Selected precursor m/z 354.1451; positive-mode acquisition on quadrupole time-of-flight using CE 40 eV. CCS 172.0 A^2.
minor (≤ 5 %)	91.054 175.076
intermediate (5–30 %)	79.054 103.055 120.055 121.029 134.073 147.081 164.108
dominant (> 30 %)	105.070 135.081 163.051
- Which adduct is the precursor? [M+H]+
- Proposed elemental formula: C19H19N3O4
- Candidate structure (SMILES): COc1ccc(CCNC(=O)COc2ccc(-c3nnco3)cc2)cc1
